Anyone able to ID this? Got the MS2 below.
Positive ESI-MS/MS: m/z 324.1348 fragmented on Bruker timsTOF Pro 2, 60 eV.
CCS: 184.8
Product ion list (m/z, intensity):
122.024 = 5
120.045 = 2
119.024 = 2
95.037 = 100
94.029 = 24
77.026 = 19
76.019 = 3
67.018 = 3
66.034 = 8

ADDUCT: [M+H]+
FORMULA: C18H17N3O3
GROUPS: methoxy, benzene ring, pyridine
SMILES: COc1ccccc1-c1noc(-c2ccnc(OC3CCC3)c2)n1
